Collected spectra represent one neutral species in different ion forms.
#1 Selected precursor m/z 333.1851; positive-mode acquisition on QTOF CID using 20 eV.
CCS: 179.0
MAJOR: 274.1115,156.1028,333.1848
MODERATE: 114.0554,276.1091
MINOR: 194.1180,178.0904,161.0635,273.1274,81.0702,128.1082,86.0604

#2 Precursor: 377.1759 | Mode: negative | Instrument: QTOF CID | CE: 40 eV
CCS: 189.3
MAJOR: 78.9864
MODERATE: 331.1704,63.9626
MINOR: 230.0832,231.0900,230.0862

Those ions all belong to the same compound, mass 332.1778 from 333.1851 as [M+H]+, 332.1777 from 377.1759 as [M+HCOO]-.
Formula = C15H28N2O4S
Fragments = from the [M+HCOO]- precursor, 331.1704 C15H27N2O4S-, 78.9864 CH3O2S-, 63.9626 O2S-
Smiles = CC(C)NC(=O)CCCC(=O)NC1CCCC(S(C)(=O)=O)C1
